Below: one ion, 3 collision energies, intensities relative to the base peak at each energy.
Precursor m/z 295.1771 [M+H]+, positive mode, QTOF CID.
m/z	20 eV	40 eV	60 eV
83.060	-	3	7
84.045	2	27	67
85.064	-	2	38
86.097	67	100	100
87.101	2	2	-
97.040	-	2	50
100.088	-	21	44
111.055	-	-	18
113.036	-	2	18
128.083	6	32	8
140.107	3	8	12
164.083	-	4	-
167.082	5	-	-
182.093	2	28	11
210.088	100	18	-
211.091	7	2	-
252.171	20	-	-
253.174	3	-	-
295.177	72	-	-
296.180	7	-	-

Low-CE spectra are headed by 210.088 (C9H12N3O3+); high-CE spectra are headed by 86.097 (C5H12N+).
fragments	252.171 C13H22N3O2+; 210.088 C9H12N3O3+; 182.093 C8H12N3O2+; 140.107 C8H14NO+; 128.083 C5H10N3O+; 111.055 C5H7N2O+; 100.088 C4H10N3+; 97.040 C4H5N2O+
formula	C14H22N4O3
smiles	CC(C)CN1CC(C(=O)N(C)CCc2ncon2)CC1=O
